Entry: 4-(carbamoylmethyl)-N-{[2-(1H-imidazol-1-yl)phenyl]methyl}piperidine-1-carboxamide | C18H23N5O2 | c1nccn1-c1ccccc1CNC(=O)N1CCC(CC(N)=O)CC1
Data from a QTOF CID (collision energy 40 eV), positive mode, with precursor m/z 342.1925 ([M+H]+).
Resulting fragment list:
strong (> 30 %): 200.082 | medium (5–30 %): 82.065 / 126.092 / 130.066 / 152.071 / 157.077 | weak (≤ 5 %): 109.065 / 124.076 / 143.118 / 169.098
CCS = 176.2
